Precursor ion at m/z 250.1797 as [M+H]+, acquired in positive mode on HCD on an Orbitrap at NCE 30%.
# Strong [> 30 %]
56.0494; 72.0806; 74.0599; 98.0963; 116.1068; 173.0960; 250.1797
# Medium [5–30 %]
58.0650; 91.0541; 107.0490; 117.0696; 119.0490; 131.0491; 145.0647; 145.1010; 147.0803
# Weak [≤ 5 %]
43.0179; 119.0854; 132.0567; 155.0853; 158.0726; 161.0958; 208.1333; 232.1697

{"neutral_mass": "249.1729", "precursor_ion": "C15H24NO2+", "fragments": "173.0960 C12H13O+; 147.0803 C10H11O+; 116.1068 C6H14NO+; 98.0963 C6H12N+; 91.0541 C7H7+; 74.0599 C3H8NO+; 72.0806 C4H10N+; 56.0494 C3H6N+", "diagnostic_ions": "91.0541 = benzyl/tropylium", "formula": "C15H23NO2", "rdbe": "5", "class": "Phenol ethers", "groups": "alcohol; secondary amine; benzene ring", "smiles": "C=CCc1ccccc1OCC(O)CNC(C)C", "name": "Alprenolol"}
